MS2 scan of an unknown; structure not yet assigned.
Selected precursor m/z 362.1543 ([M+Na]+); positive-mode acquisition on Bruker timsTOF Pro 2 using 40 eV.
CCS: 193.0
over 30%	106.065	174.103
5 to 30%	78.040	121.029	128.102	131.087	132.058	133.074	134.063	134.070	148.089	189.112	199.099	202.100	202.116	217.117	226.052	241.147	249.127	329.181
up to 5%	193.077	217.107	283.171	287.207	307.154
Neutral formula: C18H23F2NO3. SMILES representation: c1c(F)cc(F)cc1OCC(=O)N1CCC(O)C(C2CCCC2)C1.
